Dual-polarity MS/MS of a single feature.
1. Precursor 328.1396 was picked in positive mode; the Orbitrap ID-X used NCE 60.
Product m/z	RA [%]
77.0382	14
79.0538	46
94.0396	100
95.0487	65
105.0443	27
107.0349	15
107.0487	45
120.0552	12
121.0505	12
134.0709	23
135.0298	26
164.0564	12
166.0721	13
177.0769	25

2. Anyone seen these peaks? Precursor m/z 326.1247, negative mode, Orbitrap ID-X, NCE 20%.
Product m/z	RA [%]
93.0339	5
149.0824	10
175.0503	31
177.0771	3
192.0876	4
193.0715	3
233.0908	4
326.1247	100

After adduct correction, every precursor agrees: 327.1323 from 328.1396 as [M+H]+, 327.1320 from 326.1247 as [M-H]-.
1. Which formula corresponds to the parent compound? C16H17N5O3
2. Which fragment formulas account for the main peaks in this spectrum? from the [M-H]- precursor, 233.0908 C10H11N5O2-, 192.0876 C8H10N5O-, 177.0771 C8H9N4O-, 149.0824 C7H9N4-, 93.0339 C6H5O-
3. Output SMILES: CC(C)n1nccc1-c1nnc(NC(=O)COc2ccccc2)o1
